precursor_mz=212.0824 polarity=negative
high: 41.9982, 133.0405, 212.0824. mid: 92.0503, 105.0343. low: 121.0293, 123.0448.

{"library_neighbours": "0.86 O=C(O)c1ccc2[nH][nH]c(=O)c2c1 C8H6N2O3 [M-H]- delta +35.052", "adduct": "[M-H]-", "candidate_formulas": "C12H11N3O (-2.5 ppm), C7H11F4N3 (+3.6 ppm)", "formula": "C12H11N3O", "fragments": "41.9982 CNO-", "diagnostic_ions": "41.9982 = cyanate", "groups": "amide, aniline nitrogen, benzene ring, pyridine", "smiles": "c1(NNC(=O)c2ccncc2)ccccc1", "instrument": "Orbitrap ID-X, MSn scans merged into one pseudo-MS2", "collision_energy": "stepped or merged NCE 20/30/40/60"}
